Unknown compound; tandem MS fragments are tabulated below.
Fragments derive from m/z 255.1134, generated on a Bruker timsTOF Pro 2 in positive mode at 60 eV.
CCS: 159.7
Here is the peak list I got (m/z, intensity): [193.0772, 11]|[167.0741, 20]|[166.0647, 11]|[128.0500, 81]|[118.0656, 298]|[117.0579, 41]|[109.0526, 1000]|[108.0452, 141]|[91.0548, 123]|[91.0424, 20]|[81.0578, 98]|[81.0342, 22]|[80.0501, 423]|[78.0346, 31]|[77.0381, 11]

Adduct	[M+H]+
Formula	C15H14N2O2
Smiles	Cn1ccc(C(=O)N2CCc3ccccc32)cc1=O
Name	4-(2,3-dihydro-1H-indole-1-carbonyl)-1-methyl-1,2-dihydropyridin-2-one
